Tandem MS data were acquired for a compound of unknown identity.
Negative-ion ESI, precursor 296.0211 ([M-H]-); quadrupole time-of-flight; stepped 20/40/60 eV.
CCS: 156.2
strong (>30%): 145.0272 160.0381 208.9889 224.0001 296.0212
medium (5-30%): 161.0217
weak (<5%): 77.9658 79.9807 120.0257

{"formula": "C10H10F3NO4S", "smiles": "CC(NS(=O)(=O)c1cccc(C(F)(F)F)c1)C(=O)O"}
